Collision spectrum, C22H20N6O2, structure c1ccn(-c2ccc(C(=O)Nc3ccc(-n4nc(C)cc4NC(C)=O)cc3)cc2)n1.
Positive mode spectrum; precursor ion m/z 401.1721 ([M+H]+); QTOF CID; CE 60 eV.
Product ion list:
#	mass/charge	INTENSITY
1	116.0500	0.25
2	117.0451	0.05
3	131.0606	0.03
4	142.0532	0.08
5	143.0608	0.40
6	147.0795	0.03
7	171.0556	1.00
8	318.1355	0.04
Ion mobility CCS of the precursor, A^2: 211.5
